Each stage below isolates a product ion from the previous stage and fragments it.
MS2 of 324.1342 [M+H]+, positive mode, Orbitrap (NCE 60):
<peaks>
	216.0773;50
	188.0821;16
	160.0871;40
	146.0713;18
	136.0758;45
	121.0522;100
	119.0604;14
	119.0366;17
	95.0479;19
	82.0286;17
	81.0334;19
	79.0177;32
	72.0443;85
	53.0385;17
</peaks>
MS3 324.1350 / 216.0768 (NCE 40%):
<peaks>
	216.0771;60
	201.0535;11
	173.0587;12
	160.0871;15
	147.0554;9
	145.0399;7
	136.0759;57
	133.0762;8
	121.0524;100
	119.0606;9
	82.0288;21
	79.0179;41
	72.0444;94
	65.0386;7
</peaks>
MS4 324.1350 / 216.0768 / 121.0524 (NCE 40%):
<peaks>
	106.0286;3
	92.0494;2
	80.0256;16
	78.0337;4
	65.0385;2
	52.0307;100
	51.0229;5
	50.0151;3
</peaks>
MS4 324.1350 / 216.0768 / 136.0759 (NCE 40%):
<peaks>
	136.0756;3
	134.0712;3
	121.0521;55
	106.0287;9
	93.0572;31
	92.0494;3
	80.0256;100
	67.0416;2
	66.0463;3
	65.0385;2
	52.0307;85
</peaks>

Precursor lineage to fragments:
C18H18N3O3+, minus C7H8O gives C11H10N3O2+
Formula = C18H17N3O3
Smiles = Cc1ccccc1OCc1ccc(-c2nc(C#N)c(N(C)C)o2)o1
